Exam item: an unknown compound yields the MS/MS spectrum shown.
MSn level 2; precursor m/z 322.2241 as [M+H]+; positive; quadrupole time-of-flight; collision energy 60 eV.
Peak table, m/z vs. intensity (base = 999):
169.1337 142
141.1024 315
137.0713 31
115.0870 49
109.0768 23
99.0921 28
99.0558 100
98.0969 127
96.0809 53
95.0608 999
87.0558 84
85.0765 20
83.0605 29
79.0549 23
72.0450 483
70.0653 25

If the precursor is [M+H]+, then M = 322.2241 - 1.0073 = 321.2168 Da.
Of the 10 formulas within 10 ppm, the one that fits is C16H27N5O2 (+1.1 ppm, RDBE 6).
The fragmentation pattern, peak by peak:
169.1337 C9H17N2O+, loss of C7H11N3O
141.1024 C7H13N2O+, loss of C9H15N3O
99.0558 C4H7N2O+, loss of C12H21N3O
98.0969 C6H12N+, loss of C10H16N4O2
95.0608 C5H7N2+, loss of C11H21N3O2
87.0558 C3H7N2O+, loss of C13H21N3O
72.0450 C3H6NO+, loss of C13H22N4O
Best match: CN(C)C(=O)N1CCN(C(=O)CCc2cnn(C)c2)C(C)(C)C1 [C16H27N5O2]
